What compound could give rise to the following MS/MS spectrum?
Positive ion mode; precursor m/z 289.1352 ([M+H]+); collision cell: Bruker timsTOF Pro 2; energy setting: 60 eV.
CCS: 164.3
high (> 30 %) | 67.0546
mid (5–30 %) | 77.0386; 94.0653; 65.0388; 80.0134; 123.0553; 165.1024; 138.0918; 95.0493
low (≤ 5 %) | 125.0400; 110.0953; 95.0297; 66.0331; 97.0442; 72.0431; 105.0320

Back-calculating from [M+H]+, 289.1352 - 1.0073 yields a neutral mass of 288.1279 Da.
Formula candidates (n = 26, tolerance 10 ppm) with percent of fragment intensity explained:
C9H17FN8S -0.6 ppm, 100%
C16H17FN2O2 +1.8 ppm, 100%
C13H18F2N2O3 -2.2 ppm, 100%
C9H14F2N8O +7.1 ppm, 100%
C13H21FN2O2S -9.9 ppm, 100%
No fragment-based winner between C16H17FN2O2 and C9H17FN8S; C16H17FN2O2 is assigned (+1.8 ppm, RDBE 9).
The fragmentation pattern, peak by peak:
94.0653 C6H8N+, loss of C10H10FNO2
80.0134 C4H2NO+, loss of C12H16FNO
77.0386 C6H5+, loss of C10H13FN2O2; phenyl
67.0546 C5H7+, loss of C11H11FN2O2
65.0388 C5H5+, loss of C11H13FN2O2
Spectrum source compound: N#CC1(C(=O)N2CCOc3c(F)cccc3C2)CCCC1, C16H17FN2O2.
